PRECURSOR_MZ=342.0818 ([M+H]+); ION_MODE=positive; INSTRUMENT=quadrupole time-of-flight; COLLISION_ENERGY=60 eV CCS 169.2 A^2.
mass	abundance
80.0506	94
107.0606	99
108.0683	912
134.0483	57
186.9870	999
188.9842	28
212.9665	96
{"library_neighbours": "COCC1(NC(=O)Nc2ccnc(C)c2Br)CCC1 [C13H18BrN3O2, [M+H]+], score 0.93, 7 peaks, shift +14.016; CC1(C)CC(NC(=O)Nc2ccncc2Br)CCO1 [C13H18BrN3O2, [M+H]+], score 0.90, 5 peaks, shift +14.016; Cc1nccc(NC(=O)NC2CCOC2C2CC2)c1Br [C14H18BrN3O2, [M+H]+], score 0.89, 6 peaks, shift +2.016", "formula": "C14H20BrN3O2", "fragments": "212.9665 C7H6BrN2O+; 186.9870 C6H8BrN2+; 108.0683 C6H8N2+; 107.0606 C6H7N2+; 80.0506 C5H6N+", "rdbe": "6", "name": "3-(3-bromo-2-methylpyridin-4-yl)-1-[(2-methyloxan-2-yl)methyl]urea", "smiles": "Cc1nccc(NC(=O)NCC2(C)CCCCO2)c1Br"}
